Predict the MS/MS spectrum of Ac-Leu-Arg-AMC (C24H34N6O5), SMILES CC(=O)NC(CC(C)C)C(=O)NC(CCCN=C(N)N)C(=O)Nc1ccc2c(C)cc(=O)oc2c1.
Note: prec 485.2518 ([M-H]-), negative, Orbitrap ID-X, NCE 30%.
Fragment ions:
174.0560[100] | 268.1660[54] | 485.2502[13] | 154.0622[12] | 251.1505[12] | 136.0517[12] | 330.1559[9] | 443.2297[8]
